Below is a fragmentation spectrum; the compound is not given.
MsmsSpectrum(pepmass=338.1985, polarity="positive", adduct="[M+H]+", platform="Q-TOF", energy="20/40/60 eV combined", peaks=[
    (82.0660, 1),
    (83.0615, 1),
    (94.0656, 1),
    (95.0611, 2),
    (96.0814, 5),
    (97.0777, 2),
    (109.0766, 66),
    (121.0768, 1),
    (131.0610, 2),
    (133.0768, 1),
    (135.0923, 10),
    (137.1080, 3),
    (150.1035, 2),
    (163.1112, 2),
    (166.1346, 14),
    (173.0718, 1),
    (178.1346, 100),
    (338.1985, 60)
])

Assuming [M+H]+, what neutral mass results? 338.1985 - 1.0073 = 337.1912 Da.
Mass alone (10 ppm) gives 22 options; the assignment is C19H23N5O, error +2.9 ppm, RDBE 11.
Fragments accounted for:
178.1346 C10H16N3+, loss of C9H8N2O
166.1346 C9H16N3+, loss of C10H8N2O
135.0923 C8H11N2+, loss of C11H13N3O
109.0766 C6H9N2+, loss of C13H15N3O
96.0814 C6H10N+, loss of C13H14N4O
These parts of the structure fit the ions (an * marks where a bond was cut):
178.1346 *CN1CCCC(c2nccn2C)C1
166.1346 *N1CCCC(c2nccn2C)C1
96.0814 *CN1CCCC(*)C1
Conclusion: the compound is Cn1ccnc1C1CCCN(CCc2nc(-c3ccccc3)no2)C1, formula C19H23N5O.
